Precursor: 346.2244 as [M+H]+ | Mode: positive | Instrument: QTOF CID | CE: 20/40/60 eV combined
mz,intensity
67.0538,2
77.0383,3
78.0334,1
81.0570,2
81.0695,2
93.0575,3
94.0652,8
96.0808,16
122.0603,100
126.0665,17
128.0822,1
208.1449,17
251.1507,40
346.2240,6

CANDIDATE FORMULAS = C18H27N5O2 (+1.9 ppm), C17H31NO6 (+5.8 ppm), C15H31N5O2S (-7.9 ppm), C18H32FNO2S (+9.7 ppm); 19 CHNOPSFCl formulas within 10 ppm
FORMULA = C18H27N5O2
SMILES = Cc1ccn(C)c1C(=O)NC1CCCCC1Cc1nn(C)c(=O)n1C
